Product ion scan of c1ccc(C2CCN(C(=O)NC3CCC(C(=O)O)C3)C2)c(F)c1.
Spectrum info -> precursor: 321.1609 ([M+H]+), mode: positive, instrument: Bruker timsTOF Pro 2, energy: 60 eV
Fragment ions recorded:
> 30 %: 109.045. 5–30 %: 129.070, 134.053, 147.061, 149.077. ≤ 5 %: 83.030, 121.045, 127.055, 128.063, 133.045, 146.053.
